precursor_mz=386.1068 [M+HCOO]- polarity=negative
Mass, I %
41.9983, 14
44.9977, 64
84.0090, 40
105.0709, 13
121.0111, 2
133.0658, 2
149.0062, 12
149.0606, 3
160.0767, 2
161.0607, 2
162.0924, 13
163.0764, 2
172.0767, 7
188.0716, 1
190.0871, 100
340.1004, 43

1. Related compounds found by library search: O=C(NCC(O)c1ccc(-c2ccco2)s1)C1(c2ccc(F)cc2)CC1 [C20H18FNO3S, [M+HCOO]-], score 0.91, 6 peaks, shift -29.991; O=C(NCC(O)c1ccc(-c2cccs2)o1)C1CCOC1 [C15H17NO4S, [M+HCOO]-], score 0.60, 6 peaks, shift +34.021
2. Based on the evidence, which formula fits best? C19H19NO3S
3. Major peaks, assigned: 340.1004 C19H18NO3S-, 190.0871 C11H12NO2-, 105.0709 C8H9-, 84.0090 C3H2NO2-, 41.9983 CNO-
4. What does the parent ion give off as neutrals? CH2O2 (formic acid from the adduct) to 340.1004
5. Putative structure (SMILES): Cc1ccc(C(=O)NCC(O)c2cc(-c3ccco3)cs2)c(C)c1
6. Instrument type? Orbitrap ID-X, MSn scans merged into one pseudo-MS2
7. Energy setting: NCE 15/20/40/60 merged
